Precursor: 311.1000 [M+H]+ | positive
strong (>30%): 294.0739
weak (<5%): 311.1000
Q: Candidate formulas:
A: C15H13F3N2O2 (-0.6 ppm), C10H11FN8O3 (-3.5 ppm), C12H23ClN2OS2 (-4.2 ppm); 31 CHNOPSFCl formulas within 5 ppm
Q: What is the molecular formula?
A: C15H13F3N2O2
Q: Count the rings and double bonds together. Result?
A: 9
Q: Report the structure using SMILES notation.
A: COc1ccc(Nc2cccc(C(F)(F)F)c2)c(C(N)=O)c1
Q: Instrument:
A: Orbitrap ID-X
Q: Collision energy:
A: 15% (normalized)
